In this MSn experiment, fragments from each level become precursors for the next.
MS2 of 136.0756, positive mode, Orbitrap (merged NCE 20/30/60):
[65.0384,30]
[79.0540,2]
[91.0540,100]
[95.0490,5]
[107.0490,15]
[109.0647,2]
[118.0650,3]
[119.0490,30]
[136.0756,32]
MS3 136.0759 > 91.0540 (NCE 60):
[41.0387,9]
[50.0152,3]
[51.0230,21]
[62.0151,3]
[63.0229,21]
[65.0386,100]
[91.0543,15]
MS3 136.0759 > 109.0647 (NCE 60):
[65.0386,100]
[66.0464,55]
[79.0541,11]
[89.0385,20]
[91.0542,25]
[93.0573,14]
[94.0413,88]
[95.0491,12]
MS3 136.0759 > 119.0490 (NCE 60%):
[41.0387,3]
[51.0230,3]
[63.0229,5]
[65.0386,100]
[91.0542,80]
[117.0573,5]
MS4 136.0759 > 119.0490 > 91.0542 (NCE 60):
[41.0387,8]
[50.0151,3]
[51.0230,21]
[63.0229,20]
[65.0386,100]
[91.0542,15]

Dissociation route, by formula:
C8H10NO+ -(CH3NO)-> C7H7+
C8H10NO+ -(CHN)-> C7H9O+
C8H10NO+ -(H3N)-> C8H7O+ -(CO)-> C7H7+
What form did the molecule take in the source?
[M+H-H2O]+
Which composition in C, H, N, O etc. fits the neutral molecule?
C8H11NO2
Title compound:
Octopamine
What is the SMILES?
NCC(O)c1ccc(O)cc1
